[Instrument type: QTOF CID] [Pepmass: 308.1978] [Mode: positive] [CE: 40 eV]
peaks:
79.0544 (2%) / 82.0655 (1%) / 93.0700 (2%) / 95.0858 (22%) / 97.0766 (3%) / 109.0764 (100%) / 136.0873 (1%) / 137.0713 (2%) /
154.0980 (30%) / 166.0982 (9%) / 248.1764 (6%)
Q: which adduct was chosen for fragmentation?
[M+H]+
Molecular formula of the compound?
C16H25N3O3
Library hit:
methyl 1-{[2-(3,5-dimethyl-1H-pyrazol-1-yl)acetamido]methyl}cyclohexane-1-carboxylate
Connectivity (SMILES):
COC(=O)C1(CNC(=O)Cn2nc(C)cc2C)CCCCC1
